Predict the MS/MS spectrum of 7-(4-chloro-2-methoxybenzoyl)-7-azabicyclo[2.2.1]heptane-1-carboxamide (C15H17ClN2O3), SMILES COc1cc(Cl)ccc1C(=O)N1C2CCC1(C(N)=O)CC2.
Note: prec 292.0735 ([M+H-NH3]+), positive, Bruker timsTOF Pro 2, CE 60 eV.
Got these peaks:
peakList:
- MZ: 63.023
  i: 3
- MZ: 74.015
  i: 3
  annotation: "C6H2+"
- MZ: 75.023
  i: 16
  annotation: "C6H3+"
- MZ: 77.039
  i: 27
  annotation: "C6H5+"
- MZ: 79.054
  i: 9
  annotation: "C6H7+"
- MZ: 97.992
  i: 9
  annotation: "C5H3Cl+"
- MZ: 111.000
  i: 75
  annotation: "C6H4Cl+"
- MZ: 113.016
  i: 4
  annotation: "C6H6Cl+"
- MZ: 125.987
  i: 100
  annotation: "C6H3ClO+"
- MZ: 138.995
  i: 8
  annotation: "C7H4ClO+"
- MZ: 153.982
  i: 19
  annotation: "C7H3ClO2+"
- MZ: 169.006
  i: 58
  annotation: "C8H6ClO2+"
CCS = 162.2
